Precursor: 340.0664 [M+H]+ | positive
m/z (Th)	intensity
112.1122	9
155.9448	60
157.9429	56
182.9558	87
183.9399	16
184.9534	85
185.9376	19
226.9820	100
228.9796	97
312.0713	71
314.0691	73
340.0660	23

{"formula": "C14H18BrN3O2", "fragments": "312.0713 C13H19BrN3O+, 226.9820 C8H8BrN2O+, 183.9399 C6H3BrNO+, 182.9558 C6H4BrN2+, 155.9448 C5H3BrN+", "smiles": "CC(C)CC1C(=O)NCCN1C(=O)c1ncccc1Br", "instrument": "Bruker timsTOF Pro 2", "collision_energy": "stepped 20/40/60 eV", "ccs": "164.7"}
